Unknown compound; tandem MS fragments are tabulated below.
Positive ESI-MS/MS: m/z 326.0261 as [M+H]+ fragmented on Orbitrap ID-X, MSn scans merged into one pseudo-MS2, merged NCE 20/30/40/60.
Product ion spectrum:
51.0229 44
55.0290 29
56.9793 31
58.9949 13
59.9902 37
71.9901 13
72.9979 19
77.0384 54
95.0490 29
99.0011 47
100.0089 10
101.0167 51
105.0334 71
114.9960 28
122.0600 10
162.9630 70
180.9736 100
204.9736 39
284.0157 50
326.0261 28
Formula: C12H11N3O4S2
Smiles: S(=O)(=O)(NC(=O)c1ccccc1)c1cnc(NC(C)=O)s1
